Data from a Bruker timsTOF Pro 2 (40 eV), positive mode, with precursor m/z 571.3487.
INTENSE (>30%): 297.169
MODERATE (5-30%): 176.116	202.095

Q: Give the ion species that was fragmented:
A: [2M+Na]+
Q: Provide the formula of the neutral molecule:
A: C15H22N4O
Q: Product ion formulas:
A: 297.169 C15H22N4NaO+, 202.095 C9H13N3NaO+, 176.116 C8H15N3Na+
Q: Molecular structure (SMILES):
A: n1c(NC(=O)c2[nH]c(C)cc2C)cc(C)n1C(C)CC
